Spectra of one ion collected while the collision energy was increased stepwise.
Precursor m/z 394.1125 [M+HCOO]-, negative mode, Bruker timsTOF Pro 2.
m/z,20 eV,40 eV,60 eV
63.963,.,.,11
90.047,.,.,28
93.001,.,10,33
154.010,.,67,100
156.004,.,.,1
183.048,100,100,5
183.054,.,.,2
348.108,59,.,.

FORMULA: C18H20FNO3S
SMILES: c1(C)ccc(CNC(=O)Cc2cccc(S(=O)(=O)CC)c2)cc1F
